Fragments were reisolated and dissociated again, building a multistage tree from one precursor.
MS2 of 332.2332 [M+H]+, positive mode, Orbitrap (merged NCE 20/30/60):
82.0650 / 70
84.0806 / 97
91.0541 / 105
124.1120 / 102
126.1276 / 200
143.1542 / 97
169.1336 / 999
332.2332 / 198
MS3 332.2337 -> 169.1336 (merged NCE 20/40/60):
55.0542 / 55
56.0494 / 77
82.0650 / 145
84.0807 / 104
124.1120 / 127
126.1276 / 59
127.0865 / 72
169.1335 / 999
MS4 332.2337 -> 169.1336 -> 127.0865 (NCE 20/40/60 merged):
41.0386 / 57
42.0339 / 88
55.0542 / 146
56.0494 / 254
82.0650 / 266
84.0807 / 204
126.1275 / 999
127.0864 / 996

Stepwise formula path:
C19H30N3O2+ -(C10H13NO)-> C9H17N2O+ -(C3H6)-> C6H11N2O+
Q: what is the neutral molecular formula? C19H29N3O2. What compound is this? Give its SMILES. CCCN1CCC(CNC(=O)NC(C)C2COc3ccccc32)C1.
